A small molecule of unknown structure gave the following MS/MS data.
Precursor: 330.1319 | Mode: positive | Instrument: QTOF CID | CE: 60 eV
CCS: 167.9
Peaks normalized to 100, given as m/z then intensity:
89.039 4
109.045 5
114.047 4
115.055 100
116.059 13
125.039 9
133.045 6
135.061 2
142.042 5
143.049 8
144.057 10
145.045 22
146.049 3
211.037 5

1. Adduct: [M+H]+
2. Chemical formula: C16H18F3NO3
3. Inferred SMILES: O=C(NCC1CCOC1)C1CC1c1ccccc1OC(F)(F)F
